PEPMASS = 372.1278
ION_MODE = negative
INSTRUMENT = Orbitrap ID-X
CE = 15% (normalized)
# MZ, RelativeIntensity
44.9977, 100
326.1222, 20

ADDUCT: [M+HCOO]-
FORMULA: C19H21NO2S
FRAGMENTS: 326.1222 C19H20NO2S-
GROUPS: amide, alcohol, benzene ring, thiophene
SMILES: c1ccc(-c2ccc(C(O)CNC(=O)C3CC=CCC3)cc2)s1
